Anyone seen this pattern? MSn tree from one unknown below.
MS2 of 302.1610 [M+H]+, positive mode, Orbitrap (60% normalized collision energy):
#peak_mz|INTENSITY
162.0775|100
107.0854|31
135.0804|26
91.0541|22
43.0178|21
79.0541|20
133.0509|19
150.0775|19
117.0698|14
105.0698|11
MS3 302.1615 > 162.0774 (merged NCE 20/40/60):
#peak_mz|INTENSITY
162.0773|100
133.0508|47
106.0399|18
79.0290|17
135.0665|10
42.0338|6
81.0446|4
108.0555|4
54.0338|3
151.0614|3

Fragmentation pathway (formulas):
C15H20N5O2+ -(C8H12O2)-> C7H8N5+
Formula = C15H19N5O2
Smiles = Cc1cc(C(O)CCNc2ncnc3c2ncn3C)c(C)o1
